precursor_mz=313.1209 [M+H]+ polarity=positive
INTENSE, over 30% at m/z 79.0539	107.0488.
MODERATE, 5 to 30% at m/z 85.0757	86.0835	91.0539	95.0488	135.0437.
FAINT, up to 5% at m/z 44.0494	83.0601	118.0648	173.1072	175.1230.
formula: C14H20N2O4S
fragments: 107.0488 C7H7O+; 85.0757 C4H9N2+; 79.0539 C6H7+
groups: carboxylic acid, tertiary amine, sulfonamide, benzene ring, piperazine
smiles: CCS(=O)(=O)N1CCN(C(C(=O)O)c2ccccc2)CC1
instrument: Orbitrap ID-X
collision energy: 60% (normalized)
